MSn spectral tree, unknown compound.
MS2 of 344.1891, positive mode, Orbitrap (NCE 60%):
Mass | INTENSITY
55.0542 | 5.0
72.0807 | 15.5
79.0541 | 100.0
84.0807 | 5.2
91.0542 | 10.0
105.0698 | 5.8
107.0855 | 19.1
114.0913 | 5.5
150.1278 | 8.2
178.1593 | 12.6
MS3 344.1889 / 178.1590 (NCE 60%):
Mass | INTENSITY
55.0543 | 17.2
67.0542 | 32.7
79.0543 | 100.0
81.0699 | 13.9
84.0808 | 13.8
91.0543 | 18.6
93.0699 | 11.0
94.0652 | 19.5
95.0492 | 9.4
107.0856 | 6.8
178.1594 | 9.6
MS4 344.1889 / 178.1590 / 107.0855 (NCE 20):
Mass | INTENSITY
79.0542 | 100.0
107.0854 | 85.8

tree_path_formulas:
C17H30NO4S+, minus C5H10O4S gives C12H20N+, minus C4H9N gives C8H11+
What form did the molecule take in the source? [M+H]+. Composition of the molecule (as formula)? C17H29NO4S. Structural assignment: CC(C)S(=O)(=O)CC(=O)N1CC(C)(C)OC2(CC3CCC2C3)C1.
